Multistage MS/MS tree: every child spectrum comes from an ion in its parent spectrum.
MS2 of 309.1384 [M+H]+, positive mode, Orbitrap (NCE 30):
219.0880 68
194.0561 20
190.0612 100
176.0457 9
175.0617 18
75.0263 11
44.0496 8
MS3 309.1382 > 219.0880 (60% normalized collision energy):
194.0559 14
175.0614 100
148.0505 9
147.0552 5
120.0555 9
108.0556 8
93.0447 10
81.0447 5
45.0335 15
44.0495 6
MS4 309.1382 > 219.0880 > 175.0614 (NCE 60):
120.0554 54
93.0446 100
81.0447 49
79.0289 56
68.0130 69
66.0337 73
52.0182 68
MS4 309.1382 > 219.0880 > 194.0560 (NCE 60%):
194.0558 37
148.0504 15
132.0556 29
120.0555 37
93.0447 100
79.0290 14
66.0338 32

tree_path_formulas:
C14H21N4O2S+ -(C4H10S)-> C10H11N4O2+ -(C2H4O)-> C8H7N4O+
FORMULA: C14H20N4O2S
SMILES: CC(C)SCCNC(=O)c1cnc2c(cnn2C)c1OC
